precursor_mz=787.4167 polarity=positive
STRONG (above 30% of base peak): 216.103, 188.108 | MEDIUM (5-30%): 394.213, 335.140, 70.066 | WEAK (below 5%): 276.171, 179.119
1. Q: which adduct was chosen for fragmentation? [2M+H]+
2. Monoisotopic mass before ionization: 393.2052
3. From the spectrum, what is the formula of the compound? C23H27N3O3
4. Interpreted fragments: 394.213 C23H28N3O3+; 335.140 C20H19N2O3+; 216.103 C13H14NO2+; 188.108 C12H14NO+; 70.066 C4H8N+
5. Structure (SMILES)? CC(C)NC(=O)c1ccc(NC(=O)C2CCCN2C(=O)Cc2ccccc2)cc1
6. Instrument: Bruker timsTOF Pro 2
7. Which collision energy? 40 eV
8. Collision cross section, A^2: 284.3
